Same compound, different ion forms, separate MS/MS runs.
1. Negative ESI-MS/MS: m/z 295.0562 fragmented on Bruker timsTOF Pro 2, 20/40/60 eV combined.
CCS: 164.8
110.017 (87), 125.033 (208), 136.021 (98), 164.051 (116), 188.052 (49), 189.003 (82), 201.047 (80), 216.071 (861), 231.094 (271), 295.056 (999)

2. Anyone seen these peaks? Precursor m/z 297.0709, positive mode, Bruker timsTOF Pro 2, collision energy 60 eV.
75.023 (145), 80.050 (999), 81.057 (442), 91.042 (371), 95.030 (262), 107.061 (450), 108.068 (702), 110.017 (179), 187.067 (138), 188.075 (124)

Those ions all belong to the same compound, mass 296.0635 from 295.0562 as [M-H]-; 296.0636 from 297.0709 as [M+H]+.
Q: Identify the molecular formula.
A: C13H13FN2O3S
Q: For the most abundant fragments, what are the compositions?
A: from the [M+H]+ precursor, 110.017 C6H3FO+, 108.068 C6H8N2+, 107.061 C6H7N2+, 95.030 C6H4F+, 80.050 C5H6N+
Q: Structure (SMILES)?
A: COc1cc(S(=O)(=O)Nc2ncccc2C)ccc1F
